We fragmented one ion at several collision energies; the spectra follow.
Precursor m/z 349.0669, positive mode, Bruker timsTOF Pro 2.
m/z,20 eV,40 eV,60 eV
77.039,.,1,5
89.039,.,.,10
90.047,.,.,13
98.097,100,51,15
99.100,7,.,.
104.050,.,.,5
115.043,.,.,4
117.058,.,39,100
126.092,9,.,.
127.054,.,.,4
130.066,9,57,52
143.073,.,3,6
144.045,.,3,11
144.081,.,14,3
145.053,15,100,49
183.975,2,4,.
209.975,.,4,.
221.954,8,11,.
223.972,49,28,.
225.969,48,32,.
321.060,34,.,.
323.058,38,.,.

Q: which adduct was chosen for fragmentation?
[M+H]+
What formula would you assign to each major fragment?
145.053 C7H5N4+, 98.097 C6H12N+
Which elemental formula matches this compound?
C15H17BrN4O
Enter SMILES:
O=C(c1cn(-c2ccccc2Br)nn1)N1CCCCCC1
